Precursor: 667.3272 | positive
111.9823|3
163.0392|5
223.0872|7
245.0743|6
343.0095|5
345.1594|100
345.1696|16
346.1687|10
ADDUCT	[2M+Na]+
FORMULA	C17H23FN2O3
FRAGMENTS	223.0872 C11H12FN2O2+
SMILES	Cc1cc(F)ccc1N1CCCC(NC(=O)C2COCCO2)C1
INSTRUMENT	Bruker timsTOF Pro 2
COLLISION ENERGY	60 eV
CCS	258.8
